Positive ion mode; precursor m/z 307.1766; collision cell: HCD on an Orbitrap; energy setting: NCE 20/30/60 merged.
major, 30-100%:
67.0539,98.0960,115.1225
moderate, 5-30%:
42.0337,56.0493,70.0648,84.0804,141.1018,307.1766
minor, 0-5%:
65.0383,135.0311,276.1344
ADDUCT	[M+H]+
NEUTRAL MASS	306.1692
PRECURSOR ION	C15H23N4O3+
FRAGMENTS	141.1018 C7H13N2O+, 115.1225 C6H15N2+, 98.0960 C6H12N+, 84.0804 C5H10N+, 67.0539 C5H7+
FORMULA	C15H22N4O3
RDBE	7
GROUPS	methoxy, secondary amine, urea, carbamate, benzene ring
SMILES	O=C(Nc1cccc(NC(=O)NCC2(NC)CCC2)c1)OC
